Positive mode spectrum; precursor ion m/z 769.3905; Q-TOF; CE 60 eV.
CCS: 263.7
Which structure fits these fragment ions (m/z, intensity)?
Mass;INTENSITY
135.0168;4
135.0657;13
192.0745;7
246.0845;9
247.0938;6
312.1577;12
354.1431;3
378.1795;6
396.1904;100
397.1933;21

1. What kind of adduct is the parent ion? [2M+Na]+
2. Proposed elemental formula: C20H27N3O4
3. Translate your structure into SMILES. Cc1ccc(C(C)C)c(OC(C)C(=O)N2CCOC(c3noc(C)n3)C2)c1
